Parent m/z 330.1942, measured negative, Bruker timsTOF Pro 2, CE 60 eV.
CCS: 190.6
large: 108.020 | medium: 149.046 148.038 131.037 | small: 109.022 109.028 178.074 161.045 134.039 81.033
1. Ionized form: [M-H]-
2. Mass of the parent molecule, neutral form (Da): 331.2008
3. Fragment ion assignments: 149.046 C6H5N4O-; 131.037 C6H3N4-
4. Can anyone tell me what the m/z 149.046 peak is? C6H5N4O-
5. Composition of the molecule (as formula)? C17H25N5O2
6. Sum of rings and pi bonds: 8
7. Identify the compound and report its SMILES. O=C(CCCC1CCCCC1)NCCc1nnc2c(=O)[nH]ccn12
8. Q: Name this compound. 4-cyclohexyl-N-(2-{8-oxo-7H,8H-[1,2,4]triazolo[4,3-a]pyrazin-3-yl}ethyl)butanamide
